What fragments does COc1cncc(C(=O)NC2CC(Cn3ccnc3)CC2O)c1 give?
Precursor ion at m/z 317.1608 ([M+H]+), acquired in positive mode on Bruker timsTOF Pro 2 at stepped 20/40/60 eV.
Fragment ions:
93.021|13,108.045|57 <C6H6NO+>,110.060|8 <C6H8NO+>,136.040|41 <C7H6NO2+>,153.066|19 <C7H9N2O2+>,231.113|7 <C13H15N2O2+>,249.124|26 <C13H17N2O3+>,317.161|100 <C16H21N4O3+>
